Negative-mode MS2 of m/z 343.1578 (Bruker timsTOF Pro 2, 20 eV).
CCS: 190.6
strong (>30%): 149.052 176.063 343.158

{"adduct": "[M-H]-", "candidate_formulas": "C10H23ClF2N8O (-0.2 ppm), C18H21FN4O2 (+0.6 ppm), C10H22F2N6O5 (+9.0 ppm); 53 CHNOPSFCl formulas within 10 ppm", "formula": "C18H21FN4O2", "fragments": "176.063 C9H7FN3-", "rdbe": "10", "groups": "urea, benzene ring, pyrazole, aryl fluoride", "smiles": "O=C(Nc1cnn(-c2ccccc2F)c1)NC1CCCC2OCCC12", "name": "3-[1-(2-fluorophenyl)-1H-pyrazol-4-yl]-1-(octahydro-1-benzofuran-4-yl)urea"}
